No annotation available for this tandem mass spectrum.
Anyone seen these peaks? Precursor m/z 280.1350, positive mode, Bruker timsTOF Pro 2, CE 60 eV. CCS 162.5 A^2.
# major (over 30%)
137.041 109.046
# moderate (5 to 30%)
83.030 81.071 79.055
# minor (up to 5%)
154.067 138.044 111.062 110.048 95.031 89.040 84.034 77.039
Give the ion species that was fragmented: [M+H]+
Neutral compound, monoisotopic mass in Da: 279.1271
Formula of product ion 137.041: C8H6FO+
What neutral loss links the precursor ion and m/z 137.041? C7H13NO2
What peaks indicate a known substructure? 109.046 = fluorobenzyl
Neutral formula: C15H18FNO3
What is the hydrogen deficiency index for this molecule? 7
Annotated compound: 4-(2-fluoro-5-methylbenzamido)cyclohexane-1-carboxylic acid
Inferred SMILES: OC(=O)C1CCC(NC(=O)c2cc(C)ccc2F)CC1
